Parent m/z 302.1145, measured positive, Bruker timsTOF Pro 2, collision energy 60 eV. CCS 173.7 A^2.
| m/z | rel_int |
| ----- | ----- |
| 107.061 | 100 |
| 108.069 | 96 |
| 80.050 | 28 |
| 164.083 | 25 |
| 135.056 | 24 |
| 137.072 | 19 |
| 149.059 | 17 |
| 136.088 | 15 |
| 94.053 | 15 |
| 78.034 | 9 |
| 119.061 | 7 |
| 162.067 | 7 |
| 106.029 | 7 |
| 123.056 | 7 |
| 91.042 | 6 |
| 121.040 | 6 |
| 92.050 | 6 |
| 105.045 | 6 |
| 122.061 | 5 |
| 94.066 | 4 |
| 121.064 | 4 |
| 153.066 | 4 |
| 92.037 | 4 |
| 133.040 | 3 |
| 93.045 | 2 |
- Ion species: [M+H]+
- Monoisotopic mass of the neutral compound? 301.1063
- What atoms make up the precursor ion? C15H16N3O4+
- Annotated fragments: 164.083 C8H10N3O+; 137.072 C7H9N2O+; 136.088 C7H10N3+; 135.056 C7H7N2O+; 108.069 C6H8N2+; 107.061 C6H7N2+; 94.053 C5H6N2+; 80.050 C5H6N+
- What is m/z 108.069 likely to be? C6H8N2+
- Proposed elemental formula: C15H15N3O4
- Number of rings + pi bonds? 10
- Elucidated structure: CNc1ccc(C(=O)N2CCc3occc3C2C(=O)O)cn1
